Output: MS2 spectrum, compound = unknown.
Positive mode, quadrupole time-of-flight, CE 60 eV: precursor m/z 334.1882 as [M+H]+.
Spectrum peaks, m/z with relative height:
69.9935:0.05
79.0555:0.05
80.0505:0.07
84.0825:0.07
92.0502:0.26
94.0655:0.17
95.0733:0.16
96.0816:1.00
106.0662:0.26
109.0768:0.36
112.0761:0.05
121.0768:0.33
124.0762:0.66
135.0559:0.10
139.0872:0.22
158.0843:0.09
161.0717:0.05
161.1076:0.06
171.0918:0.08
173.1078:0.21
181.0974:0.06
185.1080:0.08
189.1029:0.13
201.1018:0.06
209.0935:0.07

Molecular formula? C16H23N5O3. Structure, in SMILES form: Cc1ccc(NC(=O)C2CCN(CCC(=O)NC(N)=O)CC2)nc1.
